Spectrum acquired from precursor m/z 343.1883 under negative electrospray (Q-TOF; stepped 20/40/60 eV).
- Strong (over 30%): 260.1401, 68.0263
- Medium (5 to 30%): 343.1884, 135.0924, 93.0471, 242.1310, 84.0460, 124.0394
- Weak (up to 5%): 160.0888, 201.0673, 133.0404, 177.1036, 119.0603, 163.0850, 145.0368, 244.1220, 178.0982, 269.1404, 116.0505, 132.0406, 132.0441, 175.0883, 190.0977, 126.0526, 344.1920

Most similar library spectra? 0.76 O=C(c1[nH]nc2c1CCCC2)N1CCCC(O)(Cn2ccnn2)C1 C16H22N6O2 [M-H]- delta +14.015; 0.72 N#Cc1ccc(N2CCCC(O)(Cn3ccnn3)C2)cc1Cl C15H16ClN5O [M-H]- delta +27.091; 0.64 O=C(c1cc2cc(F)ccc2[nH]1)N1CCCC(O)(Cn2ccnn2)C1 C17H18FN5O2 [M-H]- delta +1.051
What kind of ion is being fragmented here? [M-H]-
State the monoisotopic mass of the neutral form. 344.1961
Formula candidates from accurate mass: C17H24N6O2 (-1.4 ppm), C14H30F2N2O3S (+3.1 ppm), C10H29N6O5P (+5.4 ppm), C9H29ClN10S (-8.8 ppm); 37 CHNOPSFCl formulas within 10 ppm
Formula: C17H24N6O2
PRECURSOR_FORMULA: C17H23N6O2-
Which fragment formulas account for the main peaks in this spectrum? 260.1401 C14H18N3O2-; 242.1310 C14H16N3O-; 160.0888 C9H10N3-; 135.0924 C8H11N2-; 124.0394 C6H6NO2-; 93.0471 C5H5N2-; 84.0460 C4H6NO-; 68.0263 C2H2N3-
Substructure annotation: amide, alcohol, pyridine, piperidine
Resolved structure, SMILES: CC(C)Nc1ncccc1C(=O)N1CCCC(O)(Cn2ccnn2)C1
